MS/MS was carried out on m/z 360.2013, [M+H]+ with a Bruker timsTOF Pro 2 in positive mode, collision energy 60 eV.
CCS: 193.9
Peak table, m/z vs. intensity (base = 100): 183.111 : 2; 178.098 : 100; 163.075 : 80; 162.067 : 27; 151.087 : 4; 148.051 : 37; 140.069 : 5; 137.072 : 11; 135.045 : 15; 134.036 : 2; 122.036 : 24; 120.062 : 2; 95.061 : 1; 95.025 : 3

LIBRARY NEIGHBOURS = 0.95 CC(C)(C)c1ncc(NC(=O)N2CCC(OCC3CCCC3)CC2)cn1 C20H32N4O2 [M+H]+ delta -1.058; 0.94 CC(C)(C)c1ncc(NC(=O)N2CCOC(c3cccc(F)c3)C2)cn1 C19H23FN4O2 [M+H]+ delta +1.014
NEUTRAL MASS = 359.1933
FORMULA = C16H24F3N5O
PRECURSOR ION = C16H25F3N5O+
FRAGMENTS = 178.098 C9H12N3O+; 162.067 C8H8N3O+; 148.051 C7H6N3O+; 137.072 C7H9N2O+; 122.036 C5H4N3O+
SMILES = CC(N1CCN(C(=O)Nc2cnc(C(C)(C)C)nc2)CC1)C(F)(F)F
